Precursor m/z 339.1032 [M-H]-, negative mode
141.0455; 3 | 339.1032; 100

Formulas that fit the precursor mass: C7H20Cl2F2N8O (-0.1 ppm), C16H16N6OS (-0.5 ppm), C10H15F3N6O4 (-0.6 ppm), C14H18FN4O3P (+1.2 ppm), C18H17ClN4O (+4.1 ppm); 40 CHNOPSFCl formulas within 5 ppm. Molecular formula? C16H16N6OS. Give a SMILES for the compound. c1ccc2c(-c3nn4c(CN5CCOCC5)nnc4s3)c[nH]c2c1. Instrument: Orbitrap ID-X. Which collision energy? NCE 20.
